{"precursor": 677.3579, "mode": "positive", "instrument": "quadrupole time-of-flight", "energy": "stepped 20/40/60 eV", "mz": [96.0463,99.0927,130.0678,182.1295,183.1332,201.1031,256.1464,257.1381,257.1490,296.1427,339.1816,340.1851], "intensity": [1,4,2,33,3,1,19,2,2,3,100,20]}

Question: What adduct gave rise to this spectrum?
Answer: [2M+H]+
Question: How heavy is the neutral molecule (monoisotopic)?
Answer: 338.1743
Question: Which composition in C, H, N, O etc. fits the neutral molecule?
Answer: C19H22N4O2
Question: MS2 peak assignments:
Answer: 339.1816 C19H23N4O2+, 256.1464 C15H18N3O+, 182.1295 C9H16N3O+, 99.0927 C5H11N2+
Question: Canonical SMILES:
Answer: Cc1cc(CN2CCN(C(=O)CCc3ccc(C#N)cc3)CC2)on1
Question: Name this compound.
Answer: 4-(3-{4-[(3-methyl-1,2-oxazol-5-yl)methyl]piperazin-1-yl}-3-oxopropyl)benzonitrile
